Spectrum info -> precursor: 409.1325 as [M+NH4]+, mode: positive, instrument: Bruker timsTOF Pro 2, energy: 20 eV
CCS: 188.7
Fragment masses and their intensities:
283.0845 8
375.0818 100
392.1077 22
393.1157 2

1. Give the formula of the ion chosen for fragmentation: C18H22FN4O4S+
2. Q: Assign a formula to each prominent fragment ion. 392.1077 C18H19FN3O4S+; 375.0818 C18H16FN2O4S+
3. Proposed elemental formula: C18H18FN3O4S
4. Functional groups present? amide; aniline nitrogen; sulfonamide; benzene ring; aryl fluoride
5. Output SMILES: NC(=O)c1ccc(CC(=O)Nc2cc(N3CCCS3(=O)=O)ccc2F)cc1
